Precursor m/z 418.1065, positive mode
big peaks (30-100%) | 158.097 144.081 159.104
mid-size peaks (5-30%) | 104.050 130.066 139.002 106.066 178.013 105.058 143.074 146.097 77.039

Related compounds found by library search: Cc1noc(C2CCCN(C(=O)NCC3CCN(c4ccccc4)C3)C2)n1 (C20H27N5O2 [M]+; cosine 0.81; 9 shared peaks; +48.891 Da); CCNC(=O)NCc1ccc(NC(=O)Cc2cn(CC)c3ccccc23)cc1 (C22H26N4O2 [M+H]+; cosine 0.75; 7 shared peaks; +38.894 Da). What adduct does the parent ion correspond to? [M+H]+. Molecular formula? C20H20FN3O2S2. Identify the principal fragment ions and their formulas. 178.013 C9H5FNS+, 146.097 C10H12N+, 106.066 C7H8N+, 105.058 C7H7N+, 104.050 C7H6N+. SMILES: O=S(=O)(NCC1CCN(c2ccccc2)C1)c1csc(-c2ccc(F)cc2)n1. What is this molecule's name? 2-(4-fluorophenyl)-N-[(1-phenylpyrrolidin-3-yl)methyl]-1,3-thiazole-4-sulfonamide. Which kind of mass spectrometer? Bruker timsTOF Pro 2. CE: 60 eV. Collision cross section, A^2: 197.4.
